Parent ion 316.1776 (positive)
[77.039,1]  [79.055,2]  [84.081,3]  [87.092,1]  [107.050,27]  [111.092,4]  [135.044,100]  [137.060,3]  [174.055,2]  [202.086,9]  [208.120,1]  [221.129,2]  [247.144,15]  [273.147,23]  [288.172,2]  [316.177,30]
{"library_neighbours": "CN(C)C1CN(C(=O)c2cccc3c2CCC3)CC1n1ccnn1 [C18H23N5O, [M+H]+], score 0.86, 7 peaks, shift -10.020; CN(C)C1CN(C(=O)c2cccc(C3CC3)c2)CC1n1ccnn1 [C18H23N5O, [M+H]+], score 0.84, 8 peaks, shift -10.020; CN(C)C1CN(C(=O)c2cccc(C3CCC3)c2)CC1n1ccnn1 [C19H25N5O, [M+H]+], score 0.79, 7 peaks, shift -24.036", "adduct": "[M+H]+", "formula": "C16H21N5O2", "fragments": "247.144 C14H19N2O2+, 135.044 C8H7O2+, 107.050 C7H7O+", "smiles": "C1(n2ccnn2)CN(C(=O)c2ccoc2C2CC2)CC1N(C)C", "name": "(3R,4S)-1-(2-cyclopropylfuran-3-carbonyl)-N,N-dimethyl-4-(1H-1,2,3-triazol-1-yl)pyrrolidin-3-amine", "instrument": "Bruker timsTOF Pro 2", "collision_energy": "20 eV", "ccs": "175.5"}
